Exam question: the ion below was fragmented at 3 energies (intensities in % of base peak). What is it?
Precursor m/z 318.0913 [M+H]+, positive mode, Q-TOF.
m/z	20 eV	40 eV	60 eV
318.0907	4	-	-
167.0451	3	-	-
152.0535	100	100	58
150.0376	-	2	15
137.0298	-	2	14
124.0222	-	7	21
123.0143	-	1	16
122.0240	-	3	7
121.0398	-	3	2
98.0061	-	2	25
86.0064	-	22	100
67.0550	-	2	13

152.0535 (C8H10NS+) dominates at low energy and 86.0064 (C3H4NS+) at high energy.
fragments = 152.0535 C8H10NS+; 150.0376 C8H8NS+; 137.0298 C7H7NS+; 124.0222 C6H6NS+; 123.0143 C6H5NS+; 98.0061 C4H4NS+; 86.0064 C3H4NS+; 67.0550 C5H7+
formula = C15H15N3O3S
smiles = O=C(O)c1cccc(C(=O)NC2(c3nccs3)CCCC2)n1
